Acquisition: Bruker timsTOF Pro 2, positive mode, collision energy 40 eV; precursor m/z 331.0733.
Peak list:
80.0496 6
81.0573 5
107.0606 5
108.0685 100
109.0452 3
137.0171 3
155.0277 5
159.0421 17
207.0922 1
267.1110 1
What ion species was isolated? [M+H]+. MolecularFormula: C14H13F3N2O2S. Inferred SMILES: Cc1ncccc1NS(=O)(=O)Cc1ccccc1C(F)(F)F.
